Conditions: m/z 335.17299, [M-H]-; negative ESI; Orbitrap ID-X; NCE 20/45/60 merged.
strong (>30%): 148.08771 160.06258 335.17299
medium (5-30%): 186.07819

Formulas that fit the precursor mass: C16H24N4O4 (+1.5 ppm), C17H20N8 (-2.5 ppm), C11H25ClN8O2 (+4.1 ppm), C14H29FN4S2 (-4.5 ppm); 14 CHNOPSFCl formulas within 5 ppm. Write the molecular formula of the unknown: C17H20N8. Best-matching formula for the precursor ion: C17H19N8-. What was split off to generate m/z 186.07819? C8H11N3. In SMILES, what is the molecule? C1CN(c2ncnc3nc[nH]c23)CCN1c1nc(C)nc2c1CCC2.
